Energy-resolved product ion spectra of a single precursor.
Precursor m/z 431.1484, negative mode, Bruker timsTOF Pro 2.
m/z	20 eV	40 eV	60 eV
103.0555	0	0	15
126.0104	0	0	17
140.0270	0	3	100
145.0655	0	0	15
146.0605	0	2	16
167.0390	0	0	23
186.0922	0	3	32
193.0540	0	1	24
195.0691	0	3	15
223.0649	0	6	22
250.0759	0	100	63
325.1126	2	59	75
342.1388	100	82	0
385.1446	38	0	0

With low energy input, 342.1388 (C19H21ClN3O-) is the prominent product ion; with high energy input, 140.0270 (C7H7ClN-) is.
ADDUCT: [M+HCOO]-
FORMULA: C20H23ClN4O2
SMILES: c1cccc(CC(NC(N)=O)C(=O)NC2CCN(c3ccc(Cl)cc3)C2)c1
